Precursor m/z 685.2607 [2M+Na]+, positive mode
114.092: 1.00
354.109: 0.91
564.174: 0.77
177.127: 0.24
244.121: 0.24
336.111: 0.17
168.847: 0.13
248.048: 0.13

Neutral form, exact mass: 331.1354. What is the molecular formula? C17H21N3O2S. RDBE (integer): 9. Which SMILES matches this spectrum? Cc1ncc(S(=O)(=O)N2CCCC3(CC=CCC3)C2)cc1C#N. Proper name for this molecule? 5-{2-azaspiro[5.5]undec-8-ene-2-sulfonyl}-2-methylpyridine-3-carbonitrile. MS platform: Bruker timsTOF Pro 2. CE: 40 eV. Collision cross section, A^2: 295.0.
